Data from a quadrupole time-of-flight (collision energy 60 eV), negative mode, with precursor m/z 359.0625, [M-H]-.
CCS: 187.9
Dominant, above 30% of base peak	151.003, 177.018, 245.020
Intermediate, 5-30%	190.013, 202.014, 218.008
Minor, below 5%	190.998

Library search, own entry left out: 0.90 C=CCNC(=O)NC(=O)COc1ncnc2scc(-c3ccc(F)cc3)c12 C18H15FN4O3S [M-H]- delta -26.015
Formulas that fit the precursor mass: C15H20O6S2 (-1.0 ppm), C16H13FN4O3S (+1.5 ppm), C13H20ClF2O5P (-2.0 ppm), C13H14F6N2OS (-9.2 ppm); 139 CHNOPSFCl formulas within 10 ppm
Formula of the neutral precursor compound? C16H13FN4O3S
Tentative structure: CNC(=O)NC(=O)COc1ncnc2scc(-c3ccc(F)cc3)c12
